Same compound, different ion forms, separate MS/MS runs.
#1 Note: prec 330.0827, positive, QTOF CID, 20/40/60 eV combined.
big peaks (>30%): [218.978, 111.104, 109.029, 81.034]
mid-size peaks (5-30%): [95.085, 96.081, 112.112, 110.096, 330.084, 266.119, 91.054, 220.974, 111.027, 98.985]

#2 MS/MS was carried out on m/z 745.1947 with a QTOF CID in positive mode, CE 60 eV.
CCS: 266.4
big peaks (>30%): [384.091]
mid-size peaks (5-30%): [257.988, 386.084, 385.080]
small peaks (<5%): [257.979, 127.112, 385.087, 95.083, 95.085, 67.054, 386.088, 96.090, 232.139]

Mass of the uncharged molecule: 361.1016 from 330.0827 as [M+H-CH3OH]+; 361.1027 from 745.1947 as [2M+Na]+.
1. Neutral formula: C15H23NO5S2
2. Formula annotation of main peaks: from the [2M+Na]+ precursor, 384.091 C15H23NNaO5S2+; 127.112 C8H15O+
3. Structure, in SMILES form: COC1C(C)C(NS(=O)(=O)c2ccccc2S(C)(=O)=O)C1(C)C
